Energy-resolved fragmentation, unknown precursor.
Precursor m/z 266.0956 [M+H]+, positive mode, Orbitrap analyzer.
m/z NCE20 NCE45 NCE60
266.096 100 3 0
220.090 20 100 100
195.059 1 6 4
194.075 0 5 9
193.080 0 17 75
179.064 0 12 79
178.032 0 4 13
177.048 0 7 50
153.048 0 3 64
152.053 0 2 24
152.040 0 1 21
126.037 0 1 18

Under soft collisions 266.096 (C12H16N3O2S+) leads; under hard collisions 220.090 (C11H14N3S+) leads.
{"fragments": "220.090 C11H14N3S+; 179.064 C9H11N2S+; 177.048 C9H9N2S+", "formula": "C12H15N3O2S", "smiles": "Cc1nc(NC(C)C(=O)O)c2c(C)c(C)sc2n1"}
